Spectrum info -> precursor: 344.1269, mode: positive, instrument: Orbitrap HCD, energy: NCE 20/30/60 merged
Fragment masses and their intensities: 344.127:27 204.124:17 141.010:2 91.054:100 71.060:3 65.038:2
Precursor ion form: [M+H]+
Q: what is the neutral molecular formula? C17H18ClN5O
Formula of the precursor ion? C17H19ClN5O+
Do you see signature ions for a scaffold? 91.054 = benzyl/tropylium
Name: N-[2-(benzyloxy)-5-chlorobenzyl]-N-(1-ethyl-1H-tetraazol-5-yl)amine
In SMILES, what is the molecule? CCn1nnnc1NCc1cc(Cl)ccc1OCc1ccccc1
